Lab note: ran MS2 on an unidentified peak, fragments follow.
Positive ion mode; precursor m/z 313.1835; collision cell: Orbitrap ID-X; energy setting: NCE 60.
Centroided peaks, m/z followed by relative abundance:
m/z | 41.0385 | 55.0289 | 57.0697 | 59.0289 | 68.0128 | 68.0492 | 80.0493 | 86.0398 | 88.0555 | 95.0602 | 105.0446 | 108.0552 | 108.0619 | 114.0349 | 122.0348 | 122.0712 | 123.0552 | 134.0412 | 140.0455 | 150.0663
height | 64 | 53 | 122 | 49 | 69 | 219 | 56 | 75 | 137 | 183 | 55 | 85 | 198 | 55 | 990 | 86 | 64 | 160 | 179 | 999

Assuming [M+H]+, what neutral mass results? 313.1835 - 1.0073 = 312.1762 Da.
Candidates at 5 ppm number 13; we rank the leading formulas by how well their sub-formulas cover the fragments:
C15H22F2N4O +0.2 ppm, 95%
C10H20N10O2 -2.7 ppm, 83%
C18H21FN4 +3.8 ppm, 30%
C12H23F3N4O2 -3.5 ppm, 28%
C17H26ClFN2 -2.0 ppm, 26%
The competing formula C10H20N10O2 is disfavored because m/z 108.0619, explained by C15H22F2N4O as C4H8F2N+, is not a subformula ion of it.
The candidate C15H22F2N4O wins on explained fragment intensity; error +0.2 ppm, RDBE 6.
Peak-by-peak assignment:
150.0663 C7H8N3O+, loss of C8H15F2N
134.0412 C5H6F2NO+, loss of C10H17N3
108.0619 C4H8F2N+, loss of C11H15N3O
88.0555 C4H7FN+, loss of C11H16FN3O
68.0492 C4H6N+, loss of C11H17F2N3O
Proposed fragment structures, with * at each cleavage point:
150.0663 *C(=O)Nc1cnn(*)c1C1CC1
134.0412 *C(=O)N1CCC(F)(F)C1
108.0619 *N1CCC(F)(F)C1
We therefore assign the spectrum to CCC(C)n1ncc(NC(=O)N2CCC(F)(F)C2)c1C1CC1, a compound of formula C15H22F2N4O.
